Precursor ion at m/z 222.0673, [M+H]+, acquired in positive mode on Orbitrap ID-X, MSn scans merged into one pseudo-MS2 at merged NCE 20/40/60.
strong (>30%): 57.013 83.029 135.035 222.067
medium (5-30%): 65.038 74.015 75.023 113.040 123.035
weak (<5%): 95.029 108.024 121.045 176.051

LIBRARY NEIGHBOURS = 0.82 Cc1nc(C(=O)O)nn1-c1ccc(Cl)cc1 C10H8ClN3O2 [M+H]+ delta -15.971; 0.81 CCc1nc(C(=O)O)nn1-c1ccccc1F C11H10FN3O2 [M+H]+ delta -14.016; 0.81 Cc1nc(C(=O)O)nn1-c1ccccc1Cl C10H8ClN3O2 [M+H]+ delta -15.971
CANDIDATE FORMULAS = C10H8FN3O2 (-0.1 ppm), C7H12ClF4N (+2.6 ppm), C12H12ClNO (-3.2 ppm), C5H11F4N3S (-4.3 ppm); 6 CHNOPSFCl formulas within 5 ppm
FORMULA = C10H8FN3O2
GROUPS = carboxylic acid; benzene ring; aryl fluoride
SMILES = Cc1nc(C(=O)O)nn1-c1ccc(F)cc1
